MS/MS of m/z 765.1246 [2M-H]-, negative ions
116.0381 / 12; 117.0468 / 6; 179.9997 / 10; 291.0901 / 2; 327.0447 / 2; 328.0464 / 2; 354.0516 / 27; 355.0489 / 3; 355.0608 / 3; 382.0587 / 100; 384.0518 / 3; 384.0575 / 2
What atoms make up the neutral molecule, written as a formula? C15H12F3N5O2S. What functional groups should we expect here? aniline nitrogen; sulfonamide; benzene ring; trifluoromethyl. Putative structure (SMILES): Cc1ccc(NS(=O)(=O)c2cccc(-n3cnnn3)c2)cc1C(F)(F)F. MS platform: Bruker timsTOF Pro 2. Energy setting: 40 eV. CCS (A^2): 256.8.
